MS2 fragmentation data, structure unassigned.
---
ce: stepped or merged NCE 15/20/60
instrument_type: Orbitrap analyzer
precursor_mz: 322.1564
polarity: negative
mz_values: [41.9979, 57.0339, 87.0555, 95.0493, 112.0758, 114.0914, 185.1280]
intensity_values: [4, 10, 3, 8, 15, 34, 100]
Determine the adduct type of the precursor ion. [M-H]-
Give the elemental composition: C16H22FN3O3
Functional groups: urea, carbamate, benzene ring, aryl fluoride
Translate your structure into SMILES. CCNC(=O)NC1CCCC(OC(=O)Nc2ccc(F)cc2)C1
